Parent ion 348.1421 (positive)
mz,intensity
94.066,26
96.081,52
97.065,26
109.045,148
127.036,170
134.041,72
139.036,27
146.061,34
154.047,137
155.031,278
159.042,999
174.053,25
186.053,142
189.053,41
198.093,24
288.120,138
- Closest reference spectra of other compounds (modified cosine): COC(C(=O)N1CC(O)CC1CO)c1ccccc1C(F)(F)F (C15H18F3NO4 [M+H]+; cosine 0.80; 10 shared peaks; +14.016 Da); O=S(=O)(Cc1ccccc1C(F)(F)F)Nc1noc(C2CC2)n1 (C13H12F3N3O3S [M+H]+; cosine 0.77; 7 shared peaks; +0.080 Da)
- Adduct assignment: [M+H]+
- Possible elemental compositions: C16H20F3NO4 (+1.1 ppm), C13H25Cl2F2N3O (+1.6 ppm), C9H26ClN7OS2 (+5.6 ppm); 65 CHNOPSFCl formulas within 10 ppm
- Give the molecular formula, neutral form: C16H20F3NO4
- Groups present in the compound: amide; alcohol; methoxy; benzene ring; piperidine; trifluoromethyl
- SMILES: COC(C(=O)N1CCC(O)(CO)CC1)c1ccccc1C(F)(F)F
- Chemical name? 1-[4-hydroxy-4-(hydroxymethyl)piperidin-1-yl]-2-methoxy-2-[2-(trifluoromethyl)phenyl]ethan-1-one
- Instrument: Bruker timsTOF Pro 2
- Energy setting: 60 eV
- Collision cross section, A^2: 167.4
